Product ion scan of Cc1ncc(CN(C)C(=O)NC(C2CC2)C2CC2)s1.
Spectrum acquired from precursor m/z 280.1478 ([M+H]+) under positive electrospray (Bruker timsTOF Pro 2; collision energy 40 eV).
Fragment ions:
intense	100.022 [C4H6NS+]; 102.038
moderate	67.055 [C5H7+]; 77.039 [C6H5+]; 91.055 [C7H7+]; 93.071 [C7H9+]; 95.086 [C7H11+]; 112.022 [C5H6NS+]; 120.081 [C8H10N+]; 141.049 [C6H9N2S+]; 186.070 [C7H12N3OS+]
faint	65.039 [C5H5+]; 68.050 [C4H6N+]; 70.995; 103.055; 143.065 [C6H11N2S+]
CCS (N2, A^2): 171.8
